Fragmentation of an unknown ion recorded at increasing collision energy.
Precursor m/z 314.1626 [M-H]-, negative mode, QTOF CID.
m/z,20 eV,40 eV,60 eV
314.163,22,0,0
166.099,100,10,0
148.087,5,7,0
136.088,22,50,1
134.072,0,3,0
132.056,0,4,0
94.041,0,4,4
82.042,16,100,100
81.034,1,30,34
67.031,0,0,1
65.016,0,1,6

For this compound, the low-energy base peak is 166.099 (C8H12N3O-) and the high-energy base peak is 82.042 (C3H4N3-).
1. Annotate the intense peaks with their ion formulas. 166.099 C8H12N3O-; 136.088 C7H10N3-; 82.042 C3H4N3-
2. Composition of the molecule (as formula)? C16H21N5O2
3. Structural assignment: CC(NC(=O)Nc1ccnn1CC1CCOC1)c1cccnc1
